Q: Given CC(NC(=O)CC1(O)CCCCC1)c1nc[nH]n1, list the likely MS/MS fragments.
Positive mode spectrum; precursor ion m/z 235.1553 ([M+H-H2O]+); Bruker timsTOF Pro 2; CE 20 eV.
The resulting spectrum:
strong (>30%): 95.086 96.056 113.083
medium (5-30%): 123.081 235.155
weak (<5%): 192.113
